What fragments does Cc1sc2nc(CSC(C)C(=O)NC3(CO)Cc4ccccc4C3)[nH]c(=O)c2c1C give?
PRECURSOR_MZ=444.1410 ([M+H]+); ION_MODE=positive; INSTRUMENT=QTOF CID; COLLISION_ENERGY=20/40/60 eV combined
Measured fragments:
peak(129.0703, 39)
peak(166.0328, 43)
peak(193.0438, 100)
peak(195.0596, 49)
peak(225.0162, 38)
peak(232.0800, 55)
peak(253.0473, 48)
peak(444.1420, 94)
